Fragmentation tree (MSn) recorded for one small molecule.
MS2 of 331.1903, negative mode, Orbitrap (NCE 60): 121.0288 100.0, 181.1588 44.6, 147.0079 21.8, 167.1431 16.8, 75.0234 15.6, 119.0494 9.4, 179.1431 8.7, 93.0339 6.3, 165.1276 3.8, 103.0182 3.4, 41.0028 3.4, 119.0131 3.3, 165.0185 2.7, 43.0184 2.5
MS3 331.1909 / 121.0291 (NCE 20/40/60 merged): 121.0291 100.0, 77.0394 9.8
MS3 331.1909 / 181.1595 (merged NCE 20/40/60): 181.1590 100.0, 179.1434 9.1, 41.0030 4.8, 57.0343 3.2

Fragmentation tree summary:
C20H27O4-, minus C13H22O2 gives C7H5O2-
C20H27O4-, minus C8H6O3 gives C12H21O-
Precursor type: [M-H]-
What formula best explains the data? C20H28O4
Structure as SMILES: CCCCC1CCC(C(C)OC(=O)c2ccccc2C(=O)O)CC1
